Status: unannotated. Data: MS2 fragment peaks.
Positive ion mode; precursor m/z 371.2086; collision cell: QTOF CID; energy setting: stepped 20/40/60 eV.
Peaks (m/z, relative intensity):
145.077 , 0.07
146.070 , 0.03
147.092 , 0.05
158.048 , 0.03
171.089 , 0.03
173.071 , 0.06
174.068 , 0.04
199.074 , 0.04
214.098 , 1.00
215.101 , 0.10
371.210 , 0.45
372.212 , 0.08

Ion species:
[M+H]+
What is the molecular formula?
C20H26N4O3
Structural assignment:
Cc1ccc(-n2nc(C)cc2NC(=O)N2CCOC3(CCCOC3)C2)cc1
